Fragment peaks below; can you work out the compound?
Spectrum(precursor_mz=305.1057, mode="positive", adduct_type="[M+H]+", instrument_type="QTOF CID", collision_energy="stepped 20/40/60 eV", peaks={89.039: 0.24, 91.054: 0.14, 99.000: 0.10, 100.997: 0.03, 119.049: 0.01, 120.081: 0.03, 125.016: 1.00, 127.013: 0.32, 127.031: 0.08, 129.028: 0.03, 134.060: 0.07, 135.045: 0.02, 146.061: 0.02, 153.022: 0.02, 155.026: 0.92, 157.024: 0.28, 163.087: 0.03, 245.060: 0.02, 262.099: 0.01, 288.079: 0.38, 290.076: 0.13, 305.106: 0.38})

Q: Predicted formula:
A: C16H17ClN2O2
Q: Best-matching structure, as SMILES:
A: COc1ccc(Cl)cc1CNc1ccc(C(N)=O)c(C)c1
